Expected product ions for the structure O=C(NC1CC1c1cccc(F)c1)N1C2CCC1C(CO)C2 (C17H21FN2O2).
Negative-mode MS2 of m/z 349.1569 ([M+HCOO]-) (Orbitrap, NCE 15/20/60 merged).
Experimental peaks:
High, above 30% of base peak: 44.9977. Mid, 5-30%: 303.1510. Low, below 5%: 176.0511 349.1563.
